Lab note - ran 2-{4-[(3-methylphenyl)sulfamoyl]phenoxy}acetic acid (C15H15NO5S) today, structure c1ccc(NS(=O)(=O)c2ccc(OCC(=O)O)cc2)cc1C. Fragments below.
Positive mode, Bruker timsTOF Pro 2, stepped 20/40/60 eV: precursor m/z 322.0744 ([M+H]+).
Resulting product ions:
#Product m/z;I(rel);Ion
107.0734;100;C7H9N+
106.0653;20;C7H8N+
215.0014;13;C8H7O5S+
122.0599;6;
151.0398;6;C8H7O3+
79.0550;5;C6H7+
109.0288;5;
167.0349;4;
81.0332;3;
106.0700;3;
121.0304;2;
133.0282;2;C8H5O2+
